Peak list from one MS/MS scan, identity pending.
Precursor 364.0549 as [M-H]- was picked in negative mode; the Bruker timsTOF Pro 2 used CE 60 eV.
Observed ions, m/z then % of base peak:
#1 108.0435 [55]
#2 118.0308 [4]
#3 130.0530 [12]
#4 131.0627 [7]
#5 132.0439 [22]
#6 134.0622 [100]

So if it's [M-H]-, the molecule itself is 364.0549 + 1.0073 = 365.0622 Da.
Elemental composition C14H15N5O3S2 (+1.5 ppm, RDBE 10), picked from 139 formulas within 10 ppm.
My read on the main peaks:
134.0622 C8H8NO-, loss of C6H6N4O2S2
132.0439 C8H6NO-, loss of C6H8N4O2S2
131.0627 C8H7N2-, loss of C6H7N3O3S2
118.0308 C7H4NO-, loss of C7H10N4O2S2
108.0435 C6H6NO-, loss of C8H8N4O2S2
Likely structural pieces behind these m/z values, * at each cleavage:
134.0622 *C1CN(*)c2ccccc2O1
132.0439 *C1CN(*)c2ccccc2O1
The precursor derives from 4-{2-[(5-amino-1,3,4-thiadiazol-2-yl)sulfanyl]acetyl}-N-methyl-3,4-dihydro-2H-1,4-benzoxazine-2-carboxamide (C14H15N5O3S2), SMILES CNC(=O)C1CN(C(=O)CSc2nnc(N)s2)c2ccccc2O1.
